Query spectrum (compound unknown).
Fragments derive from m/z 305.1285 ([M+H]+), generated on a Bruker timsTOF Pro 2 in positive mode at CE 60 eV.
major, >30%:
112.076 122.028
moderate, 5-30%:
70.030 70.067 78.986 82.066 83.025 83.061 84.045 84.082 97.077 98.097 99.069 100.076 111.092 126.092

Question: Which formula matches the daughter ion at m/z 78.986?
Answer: CH3O2S+
Question: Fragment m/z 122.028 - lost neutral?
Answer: C8H13N3O2
Question: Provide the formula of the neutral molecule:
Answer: C11H20N4O4S
Question: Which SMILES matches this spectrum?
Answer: Cc1noc(C2CN(CCNS(C)(=O)=O)CC(C)O2)n1
